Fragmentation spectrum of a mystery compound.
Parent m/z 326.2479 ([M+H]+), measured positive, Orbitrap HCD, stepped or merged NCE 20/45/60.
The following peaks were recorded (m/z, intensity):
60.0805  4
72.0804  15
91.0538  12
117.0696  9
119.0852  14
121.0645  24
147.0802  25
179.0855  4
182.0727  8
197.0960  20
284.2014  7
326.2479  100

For [M+H]+ the neutral molecule weighs 326.2479 - 1.0073 = 325.2406.
Mass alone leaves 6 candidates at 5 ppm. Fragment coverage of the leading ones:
C22H31NO +0.2 ppm, 97%
C14H33ClFN5 -0.7 ppm, 50%
C19H32FNO2 -3.3 ppm, 54%
C15H28FN7 +4.9 ppm, 38%
Fragment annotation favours C22H31NO, with a +0.2 ppm error and RDBE of 8.
Fragment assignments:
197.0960 C14H13O+, loss of C8H19N
147.0802 C10H11O+, loss of C12H21N
121.0645 C8H9O+, loss of C14H23N
119.0852 C9H11+, loss of C13H21NO
117.0696 C9H9+, loss of C13H23NO
91.0538 C7H7+, loss of C15H25NO; benzyl/tropylium
72.0804 C4H10N+, loss of C18H22O
Answer: tolterodine; C22H31NO; Cc1ccc(O)c(C(CCN(C(C)C)C(C)C)c2ccccc2)c1
